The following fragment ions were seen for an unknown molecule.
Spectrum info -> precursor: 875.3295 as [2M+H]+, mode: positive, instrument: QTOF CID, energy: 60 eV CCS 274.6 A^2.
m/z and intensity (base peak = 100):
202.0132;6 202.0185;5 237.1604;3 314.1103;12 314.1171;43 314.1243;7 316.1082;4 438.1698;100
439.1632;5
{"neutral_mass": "437.1621", "precursor_ion": "C40H55N6O12S2+", "formula": "C20H27N3O6S", "groups": "amide; methoxy; tertiary amine; sulfonamide; benzene ring; piperazine; furan", "smiles": "c1(OC)cccc(OCCN2CCN(C(=O)c3c(C)oc(C)c3S(N)(=O)=O)CC2)c1", "name": "4-{4-[2-(3-methoxyphenoxy)ethyl]piperazine-1-carbonyl}-2,5-dimethylfuran-3-sulfonamide"}
